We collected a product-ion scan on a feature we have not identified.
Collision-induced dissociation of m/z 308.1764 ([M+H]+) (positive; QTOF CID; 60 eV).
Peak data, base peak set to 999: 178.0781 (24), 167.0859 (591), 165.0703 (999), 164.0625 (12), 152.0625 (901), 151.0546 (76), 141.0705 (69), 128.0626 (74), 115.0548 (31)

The [M+H]+ assignment implies a neutral mass of 308.1764 - 1.0073 = 307.1691 Da.
Formula: C19H21N3O, +2.2 ppm, RDBE 11 (one of 17 candidates at 10 ppm).
Candidate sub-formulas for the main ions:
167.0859 C13H11+, loss of C6H11N3O
165.0703 C13H9+, loss of C6H13N3O
152.0625 C12H8+, loss of C7H14N3O
151.0546 C12H7+, loss of C7H15N3O
128.0626 C10H8+, loss of C9H14N3O
115.0548 C9H7+, loss of C10H15N3O
Putative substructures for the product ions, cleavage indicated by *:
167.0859 *Cc1cccc(-c2ccccc2)c1
165.0703 *Cc1cccc(-c2ccccc2)c1
152.0625 *c1cccc(-c2ccccc2)c1
151.0546 *c1cccc(-c2ccccc2)c1
The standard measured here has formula C19H21N3O and structure O=C1NCCN1C1CN(Cc2cccc(-c3ccccc3)c2)C1.
